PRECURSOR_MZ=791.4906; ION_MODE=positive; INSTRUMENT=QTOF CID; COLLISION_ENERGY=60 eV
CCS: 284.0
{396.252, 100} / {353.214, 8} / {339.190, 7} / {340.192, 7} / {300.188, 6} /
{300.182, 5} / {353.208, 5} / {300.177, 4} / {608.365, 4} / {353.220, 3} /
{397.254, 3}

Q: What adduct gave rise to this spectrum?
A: [2M+H]+
Q: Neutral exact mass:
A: 395.2434
Q: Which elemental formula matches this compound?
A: C21H29N7O
Q: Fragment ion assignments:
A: 396.252 C21H30N7O+; 353.208 C19H25N6O+; 339.190 C18H23N6O+; 300.182 C16H22N5O+
Q: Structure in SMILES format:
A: CN1CC(c2ccnc(N3CCCC3)n2)C2(C1)CN(C(=O)Cc1cncn1C)C2
